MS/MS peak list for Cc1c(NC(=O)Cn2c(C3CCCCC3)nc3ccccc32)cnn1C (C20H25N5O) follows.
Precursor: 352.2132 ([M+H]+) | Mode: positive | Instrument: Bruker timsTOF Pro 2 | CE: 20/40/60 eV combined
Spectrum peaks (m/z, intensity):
107.0613 ... 2.1%; 109.0768 ... 3.7%; 110.0750 ... 8.3%; 119.0610 ... 3.5% [C7H7N2+]; 124.0876 ... 4.2% [C6H10N3+]; 152.0825 ... 5.5% [C7H10N3O+];
185.1080 ... 2.1% [C12H13N2+]; 201.1393 ... 44.9% [C13H17N2+]; 213.1394 ... 2.0% [C14H17N2+]; 352.2141 ... 100.0% [C20H26N5O+]
Collision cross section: 189.6
